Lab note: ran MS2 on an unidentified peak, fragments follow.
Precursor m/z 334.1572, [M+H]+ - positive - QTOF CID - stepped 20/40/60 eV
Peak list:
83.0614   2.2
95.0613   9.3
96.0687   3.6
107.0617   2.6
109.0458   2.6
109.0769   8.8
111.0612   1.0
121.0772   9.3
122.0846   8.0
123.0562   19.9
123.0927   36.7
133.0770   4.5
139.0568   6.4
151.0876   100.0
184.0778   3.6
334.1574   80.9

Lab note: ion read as [M+H]+, so M = 334.1572 - 1.0073 = 333.1499 Da.
Accurate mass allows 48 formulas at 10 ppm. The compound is C17H20FN3O3 (+3.2 ppm, 9 rings plus double bonds).
Fragment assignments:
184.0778 C9H11FNO2+, loss of C8H10N2O
139.0568 C8H8FO+, loss of C9H13N3O2
96.0687 C5H8N2+, loss of C12H13FNO3
Our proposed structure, [nH]1cc(C)nc1C1(NC(=O)COc2cc(C)ccc2F)CCOC1, matches the formula C17H20FN3O3.
